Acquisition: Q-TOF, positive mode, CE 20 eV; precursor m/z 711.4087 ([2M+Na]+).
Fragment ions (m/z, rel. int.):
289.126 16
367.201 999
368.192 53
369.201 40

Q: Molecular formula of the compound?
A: C20H28N2O3
Q: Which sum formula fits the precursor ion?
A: C40H56N4NaO6+
